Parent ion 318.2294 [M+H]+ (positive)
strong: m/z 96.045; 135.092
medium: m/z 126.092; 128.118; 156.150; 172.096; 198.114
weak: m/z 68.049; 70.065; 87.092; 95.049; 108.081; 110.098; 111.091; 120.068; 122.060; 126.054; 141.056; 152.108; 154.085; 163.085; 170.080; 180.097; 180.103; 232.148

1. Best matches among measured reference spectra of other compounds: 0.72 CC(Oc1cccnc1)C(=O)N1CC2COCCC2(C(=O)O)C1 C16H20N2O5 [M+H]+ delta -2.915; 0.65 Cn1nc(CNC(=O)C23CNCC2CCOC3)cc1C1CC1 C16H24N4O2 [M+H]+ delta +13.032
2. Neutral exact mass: 317.2216
3. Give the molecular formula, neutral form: C17H27N5O
4. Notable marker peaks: 70.065 = pyrrolinium (proline/pyrrolidine immonium)
5. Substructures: amide, secondary amine, tertiary amine, piperazine, pyrrolidine, pyrazole
6. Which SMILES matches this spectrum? CC1CCc2n[nH]cc2C1C(=O)N1CCC(N2CCNCC2)C1
7. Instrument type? Bruker timsTOF Pro 2
8. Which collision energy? 40 eV
9. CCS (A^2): 173.8
